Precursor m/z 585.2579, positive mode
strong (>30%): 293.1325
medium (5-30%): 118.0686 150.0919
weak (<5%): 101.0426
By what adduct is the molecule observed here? [2M+H]+
Theoretical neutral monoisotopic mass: 292.1245
What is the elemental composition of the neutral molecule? C15H20N2O2S
Substructures: urea, thioether, benzene ring
What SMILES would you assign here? CSC1(CNC(=O)NC2COc3ccccc3C2)CC1
Instrument: Bruker timsTOF Pro 2
Energy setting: 20 eV
CCS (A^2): 240.8
